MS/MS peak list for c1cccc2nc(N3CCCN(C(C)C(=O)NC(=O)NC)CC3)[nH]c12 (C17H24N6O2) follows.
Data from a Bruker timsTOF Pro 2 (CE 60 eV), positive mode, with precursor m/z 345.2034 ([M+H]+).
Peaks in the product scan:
strong (>30%): 146.073 174.104 200.119 172.088
medium (5-30%): 160.088 133.066 84.081 119.061 144.057 132.069 118.053 186.103 145.077
weak (<5%): 158.072 110.097 162.104
Collision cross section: 179.9
